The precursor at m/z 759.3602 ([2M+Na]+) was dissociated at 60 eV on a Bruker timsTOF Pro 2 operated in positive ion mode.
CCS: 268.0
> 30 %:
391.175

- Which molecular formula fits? C20H24N4O3
- Peak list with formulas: 391.175 C20H24N4NaO3+
- What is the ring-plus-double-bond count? 11
